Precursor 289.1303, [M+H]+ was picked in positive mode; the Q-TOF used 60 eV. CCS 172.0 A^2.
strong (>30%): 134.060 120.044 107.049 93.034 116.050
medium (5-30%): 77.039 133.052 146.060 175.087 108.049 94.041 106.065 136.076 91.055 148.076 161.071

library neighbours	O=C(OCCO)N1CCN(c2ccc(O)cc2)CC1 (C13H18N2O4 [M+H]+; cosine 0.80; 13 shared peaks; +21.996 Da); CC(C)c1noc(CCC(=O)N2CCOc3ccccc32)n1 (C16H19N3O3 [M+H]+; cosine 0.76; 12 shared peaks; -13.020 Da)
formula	C14H16N4O3
groups	amide, phenol, aniline nitrogen, benzene ring, piperazine
smiles	Cc1nc(C(=O)N2CCN(c3ccc(O)cc3)CC2)no1
name	4-[4-(5-methyl-1,2,4-oxadiazole-3-carbonyl)piperazin-1-yl]phenol
